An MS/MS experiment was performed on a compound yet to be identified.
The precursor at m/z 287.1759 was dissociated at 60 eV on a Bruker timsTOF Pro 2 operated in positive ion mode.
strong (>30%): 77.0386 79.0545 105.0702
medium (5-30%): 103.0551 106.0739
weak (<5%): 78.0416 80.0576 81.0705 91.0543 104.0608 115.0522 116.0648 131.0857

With [M+H-NH3]+ as the ion type, we get M = 287.1759 + 16.0193 = 303.1952.
Against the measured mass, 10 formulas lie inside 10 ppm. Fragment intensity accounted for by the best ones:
C10H25N9S -0.6 ppm, 93%
C17H25N3O2 +1.6 ppm, 99%
C10H22FN9O +6.7 ppm, 98%
The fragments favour C17H25N3O2 (+1.6 ppm; RDBE 7).
Formulas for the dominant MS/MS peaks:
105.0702 C8H9+, loss of C9H14N2O2
103.0551 C8H7+, loss of C9H16N2O2
91.0543 C7H7+, loss of C10H16N2O2
81.0705 C6H9+, loss of C11H14N2O2
79.0545 C6H7+, loss of C11H16N2O2
77.0386 C6H5+, loss of C11H18N2O2; phenyl
The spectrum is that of [2-({[1-(3-methylphenyl)cyclopentyl]methyl}amino)propanoyl]urea, C17H25N3O2, SMILES Cc1cccc(C2(CNC(C)C(=O)NC(N)=O)CCCC2)c1.
